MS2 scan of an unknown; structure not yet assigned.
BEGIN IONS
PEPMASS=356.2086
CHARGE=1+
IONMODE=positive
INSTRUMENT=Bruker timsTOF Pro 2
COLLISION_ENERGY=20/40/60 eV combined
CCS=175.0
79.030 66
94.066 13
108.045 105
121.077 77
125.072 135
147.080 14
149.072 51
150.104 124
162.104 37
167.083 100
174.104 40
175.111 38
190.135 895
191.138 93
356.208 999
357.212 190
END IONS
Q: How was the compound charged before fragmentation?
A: [M+H]+
Q: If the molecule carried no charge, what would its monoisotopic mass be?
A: 355.2008
Q: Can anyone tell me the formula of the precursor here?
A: C19H26N5O2+
Q: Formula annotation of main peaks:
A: 190.135 C11H16N3+; 167.083 C8H11N2O2+; 150.104 C8H12N3+; 125.072 C6H9N2O+; 108.045 C6H6NO+
Q: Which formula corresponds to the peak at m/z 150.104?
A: C8H12N3+
Q: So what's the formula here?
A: C19H25N5O2
Q: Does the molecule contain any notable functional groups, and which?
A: amide, pyridine, pyrrolidine, pyrimidine
Q: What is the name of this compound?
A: N-{[4-({1-[2-(propan-2-yl)pyrimidin-4-yl]pyrrolidin-3-yl}oxy)pyridin-2-yl]methyl}acetamide
Q: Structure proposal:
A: CC(=O)NCc1cc(OC2CCN(c3ccnc(C(C)C)n3)C2)ccn1
